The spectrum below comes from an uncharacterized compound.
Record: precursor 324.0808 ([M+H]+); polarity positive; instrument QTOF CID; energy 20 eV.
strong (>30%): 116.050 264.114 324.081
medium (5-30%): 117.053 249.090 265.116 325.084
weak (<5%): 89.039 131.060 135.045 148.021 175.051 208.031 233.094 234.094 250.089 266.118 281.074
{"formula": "C17H13N3O2S", "smiles": "c1cccc(OC)c1-c1nnc(SCc2ccccc2C#N)o1", "name": "2-({[5-(2-methoxyphenyl)-1,3,4-oxadiazol-2-yl]sulfanyl}methyl)benzonitrile"}
